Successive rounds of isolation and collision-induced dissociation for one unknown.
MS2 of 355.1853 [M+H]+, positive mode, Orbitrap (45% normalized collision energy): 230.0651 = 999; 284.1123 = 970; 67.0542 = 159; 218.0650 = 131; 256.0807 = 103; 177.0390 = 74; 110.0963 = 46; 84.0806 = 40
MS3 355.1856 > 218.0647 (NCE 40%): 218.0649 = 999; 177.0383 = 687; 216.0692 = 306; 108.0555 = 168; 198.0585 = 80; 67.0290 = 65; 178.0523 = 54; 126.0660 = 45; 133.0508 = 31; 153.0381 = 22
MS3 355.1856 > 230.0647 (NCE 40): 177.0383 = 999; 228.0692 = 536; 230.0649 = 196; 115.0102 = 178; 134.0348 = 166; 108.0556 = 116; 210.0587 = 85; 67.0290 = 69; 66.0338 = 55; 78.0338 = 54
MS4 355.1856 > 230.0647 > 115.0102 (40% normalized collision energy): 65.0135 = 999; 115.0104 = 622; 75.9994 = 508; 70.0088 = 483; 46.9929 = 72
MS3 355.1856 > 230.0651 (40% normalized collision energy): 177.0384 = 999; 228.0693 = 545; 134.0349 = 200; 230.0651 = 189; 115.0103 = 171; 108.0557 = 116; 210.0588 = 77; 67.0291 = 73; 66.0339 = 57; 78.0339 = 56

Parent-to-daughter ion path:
C16H22F3N6+ -(C9H15N)-> C7H7F3N5+
C16H22F3N6+ -(C8H15N)-> C8H7F3N5+
C16H22F3N6+ -(C8H15N)-> C8H7F3N5+
FORMULA	C16H21F3N6
SMILES	Cc1cc(N2CCCC(N3CCCC3)C2)n2nc(C(F)(F)F)nc2n1
